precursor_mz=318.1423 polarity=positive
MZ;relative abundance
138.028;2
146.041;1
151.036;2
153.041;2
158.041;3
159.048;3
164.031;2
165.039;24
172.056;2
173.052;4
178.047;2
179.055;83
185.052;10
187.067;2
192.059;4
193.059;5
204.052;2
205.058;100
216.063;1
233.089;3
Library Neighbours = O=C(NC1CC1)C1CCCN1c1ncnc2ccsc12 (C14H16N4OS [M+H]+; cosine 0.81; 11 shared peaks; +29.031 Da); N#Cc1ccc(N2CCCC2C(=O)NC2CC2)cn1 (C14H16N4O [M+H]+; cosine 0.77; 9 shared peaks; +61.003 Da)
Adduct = [M+H]+
Formula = C17H17F2N3O
Groups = amide; benzene ring; pyridine; pyrrolidine; aryl fluoride
Smiles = c1(N2CCCC2C(=O)NC2CC2)ccnc2c(F)cc(F)cc12
Name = N-cyclopropyl-1-(6,8-difluoroquinolin-4-yl)pyrrolidine-2-carboxamide
Instrument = Bruker timsTOF Pro 2
Collision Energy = 60 eV
Ccs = 168.9
